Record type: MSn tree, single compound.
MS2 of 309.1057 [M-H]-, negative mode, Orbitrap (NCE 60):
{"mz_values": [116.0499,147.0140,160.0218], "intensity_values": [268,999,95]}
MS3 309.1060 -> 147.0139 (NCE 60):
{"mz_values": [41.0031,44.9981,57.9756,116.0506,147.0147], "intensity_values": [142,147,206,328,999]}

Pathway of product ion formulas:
C18H17N2OS- -(C10H12NO)-> C8H5NS-
Question: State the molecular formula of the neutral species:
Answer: C18H18N2OS
Question: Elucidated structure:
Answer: Cc1cc(C)cc(NC(=O)CSc2c[nH]c3ccccc23)c1
